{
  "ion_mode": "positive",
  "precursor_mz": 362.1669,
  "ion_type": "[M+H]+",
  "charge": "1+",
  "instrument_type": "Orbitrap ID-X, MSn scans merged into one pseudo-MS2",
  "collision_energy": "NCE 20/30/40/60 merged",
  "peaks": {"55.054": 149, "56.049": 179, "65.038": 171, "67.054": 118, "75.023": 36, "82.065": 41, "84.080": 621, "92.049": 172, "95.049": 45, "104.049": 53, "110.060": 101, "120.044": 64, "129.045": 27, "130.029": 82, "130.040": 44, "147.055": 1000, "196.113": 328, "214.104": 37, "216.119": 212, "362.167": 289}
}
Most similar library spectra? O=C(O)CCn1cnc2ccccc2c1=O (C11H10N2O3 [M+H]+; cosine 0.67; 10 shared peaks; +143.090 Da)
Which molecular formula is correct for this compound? C19H21F2N3O2
What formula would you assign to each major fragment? 216.119 C11H16F2NO+; 196.113 C11H15FNO+; 147.055 C8H7N2O+; 92.049 C6H6N+; 84.080 C5H10N+; 65.038 C5H5+; 56.049 C3H6N+; 55.054 C4H7+
Diagnostic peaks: 84.080 = tetrahydropyridinium (piperidine type)
Report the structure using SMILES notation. O=C(CC1CC(F)(F)C1)N1CCC(n2cnc3ccccc3c2=O)CC1
